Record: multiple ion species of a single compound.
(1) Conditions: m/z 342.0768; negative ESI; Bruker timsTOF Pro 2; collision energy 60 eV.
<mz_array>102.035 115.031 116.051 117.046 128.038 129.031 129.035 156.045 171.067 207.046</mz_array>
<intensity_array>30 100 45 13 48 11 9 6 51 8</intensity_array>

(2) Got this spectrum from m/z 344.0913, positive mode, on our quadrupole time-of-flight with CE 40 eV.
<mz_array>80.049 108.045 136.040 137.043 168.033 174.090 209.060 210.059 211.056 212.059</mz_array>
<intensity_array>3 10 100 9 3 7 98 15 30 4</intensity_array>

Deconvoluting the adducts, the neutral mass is 343.0841 from 342.0768 as [M-H]-; 343.0840 from 344.0913 as [M+H]+.
Top-ranked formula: C16H14ClN5O2. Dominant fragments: from the [M+H]+ precursor, 136.040 C7H6NO2+; 108.045 C6H6NO+; 80.049 C5H6N+. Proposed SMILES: Cc1ccc(C(=O)Nc2ccc(-c3n[nH]c(C)n3)c(Cl)c2)c(=O)[nH]1.
